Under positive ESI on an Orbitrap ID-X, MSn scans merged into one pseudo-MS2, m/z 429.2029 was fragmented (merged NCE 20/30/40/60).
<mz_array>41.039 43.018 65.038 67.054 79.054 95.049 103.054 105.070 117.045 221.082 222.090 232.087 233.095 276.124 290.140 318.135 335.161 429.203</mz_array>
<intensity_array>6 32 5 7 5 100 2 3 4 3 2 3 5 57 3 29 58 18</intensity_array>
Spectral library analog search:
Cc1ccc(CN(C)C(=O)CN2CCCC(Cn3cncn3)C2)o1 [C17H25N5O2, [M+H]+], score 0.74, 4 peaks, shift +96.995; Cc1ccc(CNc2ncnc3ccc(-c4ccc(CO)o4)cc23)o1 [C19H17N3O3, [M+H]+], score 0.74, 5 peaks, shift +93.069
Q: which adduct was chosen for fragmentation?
[M+H]+
Possible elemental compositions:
C14H30F2N8OS2 (+1.0 ppm), C24H24N6O2 (-1.1 ppm), C22H37O2PS2 (-3.8 ppm), C18H29ClN6O4 (+4.1 ppm); 70 CHNOPSFCl formulas within 5 ppm
What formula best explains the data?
C24H24N6O2
Structure, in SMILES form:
Cc1ccc(CNC(=O)CCc2nnc3c4cc(-c5ccc(C)c(C)c5)nn4ccn23)o1
